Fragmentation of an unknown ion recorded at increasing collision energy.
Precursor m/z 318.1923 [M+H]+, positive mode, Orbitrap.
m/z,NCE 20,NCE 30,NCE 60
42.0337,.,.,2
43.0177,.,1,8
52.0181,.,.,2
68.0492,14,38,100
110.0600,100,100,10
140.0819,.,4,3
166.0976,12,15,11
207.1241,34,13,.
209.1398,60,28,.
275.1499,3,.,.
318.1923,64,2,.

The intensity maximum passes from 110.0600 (C6H8NO+) at low energy to 68.0492 (C4H6N+) at high energy.
Q: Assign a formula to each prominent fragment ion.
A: 209.1398 C10H17N4O+; 207.1241 C10H15N4O+; 166.0976 C8H12N3O+; 110.0600 C6H8NO+; 68.0492 C4H6N+
Q: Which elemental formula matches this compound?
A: C16H23N5O2
Q: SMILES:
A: COc1cc(C)nc(N2CCN(Cc3c(C)noc3C)CC2)n1
